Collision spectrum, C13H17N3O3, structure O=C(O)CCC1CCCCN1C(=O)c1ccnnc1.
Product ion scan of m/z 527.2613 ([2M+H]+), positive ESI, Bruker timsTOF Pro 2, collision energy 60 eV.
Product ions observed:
[[81.0453, 18] [84.0803, 4] [107.0236, 13] [109.0394, 34] [123.0818, 8] [125.0342, 9] [138.0912, 55] [156.1025, 73] [191.1211, 4] [246.1223, 27] [264.1355, 100]]
